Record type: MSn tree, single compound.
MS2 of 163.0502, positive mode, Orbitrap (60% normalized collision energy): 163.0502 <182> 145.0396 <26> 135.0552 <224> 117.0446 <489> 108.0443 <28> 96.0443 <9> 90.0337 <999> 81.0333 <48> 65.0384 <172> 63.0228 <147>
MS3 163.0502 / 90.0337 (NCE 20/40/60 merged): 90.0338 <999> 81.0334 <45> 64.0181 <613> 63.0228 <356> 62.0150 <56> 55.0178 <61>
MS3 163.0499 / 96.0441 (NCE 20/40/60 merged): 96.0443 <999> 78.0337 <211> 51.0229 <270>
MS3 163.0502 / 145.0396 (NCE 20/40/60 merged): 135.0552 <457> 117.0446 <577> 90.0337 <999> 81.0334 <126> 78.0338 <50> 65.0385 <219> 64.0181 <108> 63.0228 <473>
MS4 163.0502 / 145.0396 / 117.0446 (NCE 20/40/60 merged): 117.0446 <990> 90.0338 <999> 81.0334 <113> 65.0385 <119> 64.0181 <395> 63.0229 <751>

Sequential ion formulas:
C8H7N2O2+, minus H2O gives C8H5N2O+, minus CO gives C7H5N2+
Adduct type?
[M+H]+
Provide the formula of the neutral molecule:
C8H6N2O2
Enter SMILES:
O=C(O)c1cn2ccccc2n1
